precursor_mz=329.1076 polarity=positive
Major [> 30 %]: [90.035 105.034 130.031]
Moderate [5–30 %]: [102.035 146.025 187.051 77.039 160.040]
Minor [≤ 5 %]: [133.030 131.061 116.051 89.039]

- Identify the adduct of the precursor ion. [M+H]+
- Which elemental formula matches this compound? C16H16N4O2S
- Informative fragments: 105.034 = benzoyl, 77.039 = phenyl
- Candidate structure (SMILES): CCc1nc(NC(=O)c2ccccc2-c2nnc(C)o2)sc1C
- MS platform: Bruker timsTOF Pro 2
- Collision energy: 60 eV
- Collision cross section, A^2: 174.5
